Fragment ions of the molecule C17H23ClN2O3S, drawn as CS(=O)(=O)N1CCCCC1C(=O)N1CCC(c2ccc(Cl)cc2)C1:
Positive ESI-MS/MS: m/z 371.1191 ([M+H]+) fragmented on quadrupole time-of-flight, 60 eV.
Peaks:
78.985 22
82.065 20
83.073 54
84.081 999
129.071 25
130.078 40
162.059 254
165.047 28
